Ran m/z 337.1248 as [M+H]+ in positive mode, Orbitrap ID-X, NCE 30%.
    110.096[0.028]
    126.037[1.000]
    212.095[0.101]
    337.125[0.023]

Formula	C16H21ClN4S
Smiles	Cc1nc(C)c(CN2C3CCC2CC(n2cc(Cl)cn2)C3)s1
